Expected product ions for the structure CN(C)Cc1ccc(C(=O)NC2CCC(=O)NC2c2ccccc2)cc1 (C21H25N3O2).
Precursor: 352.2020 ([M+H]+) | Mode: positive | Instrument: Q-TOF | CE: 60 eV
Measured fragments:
    106.0656 : 999
    91.0548 : 630
    105.0337 : 451
    77.0384 : 275
    144.0813 : 161
    130.0664 : 85
    172.0753 : 84
    119.0496 : 55
    118.0411 : 43
    146.0969 : 41
    146.0602 : 39
    90.0465 : 38
    132.0810 : 38
    103.0551 : 38
    128.0639 : 37
    134.0990 : 36
    104.0500 : 35
    118.0649 : 34
    129.0693 : 33
    115.0541 : 24
Collision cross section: 188.2
